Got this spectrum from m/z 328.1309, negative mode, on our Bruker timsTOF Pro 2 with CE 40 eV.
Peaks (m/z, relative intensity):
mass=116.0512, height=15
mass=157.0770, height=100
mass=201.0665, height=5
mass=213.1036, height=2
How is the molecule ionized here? [M-H]-
So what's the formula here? C17H19N3O4
What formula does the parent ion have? C17H18N3O4-
Annotate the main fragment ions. 157.0770 C10H9N2-
Structure, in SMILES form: Cc1nn(-c2ccccc2)cc1C(=O)N1CCOC(CC(=O)O)C1
